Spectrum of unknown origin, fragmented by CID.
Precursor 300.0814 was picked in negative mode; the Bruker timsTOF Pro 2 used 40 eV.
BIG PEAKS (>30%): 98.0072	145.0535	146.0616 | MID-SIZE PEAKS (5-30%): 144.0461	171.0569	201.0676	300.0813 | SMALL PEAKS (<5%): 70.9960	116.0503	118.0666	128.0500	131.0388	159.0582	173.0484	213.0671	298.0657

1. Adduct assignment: [M-H]-
2. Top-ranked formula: C15H15N3O2S
3. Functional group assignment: amide; lactam; benzene ring; thiazole
4. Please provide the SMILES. Cc1csc(CNC(=O)c2ccc3c(c2)CCC(=O)N3)n1
